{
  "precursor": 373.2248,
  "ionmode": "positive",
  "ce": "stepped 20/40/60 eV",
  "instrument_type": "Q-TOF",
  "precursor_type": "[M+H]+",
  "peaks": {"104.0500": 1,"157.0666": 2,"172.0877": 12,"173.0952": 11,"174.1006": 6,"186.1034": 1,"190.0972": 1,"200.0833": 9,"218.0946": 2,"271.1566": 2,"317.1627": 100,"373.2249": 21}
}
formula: C20H28N4O3
smiles: Cc1nn(C(C)(C)C)c2nc(C3CC3)cc(C(=O)N3CC(O)CC3CO)c12
